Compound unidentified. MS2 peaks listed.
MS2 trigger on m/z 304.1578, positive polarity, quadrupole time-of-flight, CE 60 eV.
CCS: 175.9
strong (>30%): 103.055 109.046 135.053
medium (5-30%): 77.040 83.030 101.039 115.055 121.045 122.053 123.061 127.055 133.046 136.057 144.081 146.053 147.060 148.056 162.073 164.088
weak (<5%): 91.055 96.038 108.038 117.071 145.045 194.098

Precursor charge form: [M+H]+. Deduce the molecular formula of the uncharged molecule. C15H18FN5O. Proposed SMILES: Fc1ccc(C2CN(Cc3nnnn3C3CC3)CCO2)cc1. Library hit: 4-[(1-cyclopropyl-1H-1,2,3,4-tetrazol-5-yl)methyl]-2-(4-fluorophenyl)morpholine.
